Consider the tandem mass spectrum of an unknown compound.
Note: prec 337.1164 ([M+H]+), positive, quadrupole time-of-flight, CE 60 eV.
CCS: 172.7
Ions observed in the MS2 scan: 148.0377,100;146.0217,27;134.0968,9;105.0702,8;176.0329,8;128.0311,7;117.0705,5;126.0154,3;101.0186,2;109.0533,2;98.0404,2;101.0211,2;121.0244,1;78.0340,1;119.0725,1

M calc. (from [M+H]+): 337.1164 - 1.0073 = 336.1091 Da
Candidates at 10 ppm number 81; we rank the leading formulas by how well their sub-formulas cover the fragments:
C10H15F3N8S -0.4 ppm, 100%
C17H15F3N2O2 +1.7 ppm, 100%
C14H16F4N2O3 -1.7 ppm, 100%
No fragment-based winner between C17H15F3N2O2 and C10H15F3N8S; C17H15F3N2O2 is assigned (+1.7 ppm, RDBE 10).
Peak-by-peak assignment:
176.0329 C7H5F3NO+, loss of C10H11NO
148.0377 C6H5F3N+, loss of C11H11NO2
146.0217 C6H3F3N+, loss of C11H13NO2
134.0968 C9H12N+, loss of C8H4F3NO2
128.0311 C6H4F2N+, loss of C11H12FNO2
105.0702 C8H9+, loss of C9H7F3N2O2
Fragmentation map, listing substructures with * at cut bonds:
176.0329 *Cn1cc(C(F)(F)F)ccc1=O
134.0968 *N1CCc2ccccc2C1
Here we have 1-[2-oxo-2-(1,2,3,4-tetrahydroisoquinolin-2-yl)ethyl]-5-(trifluoromethyl)-1,2-dihydropyridin-2-one, C17H15F3N2O2, whose SMILES is O=C(Cn1cc(C(F)(F)F)ccc1=O)N1CCc2ccccc2C1.
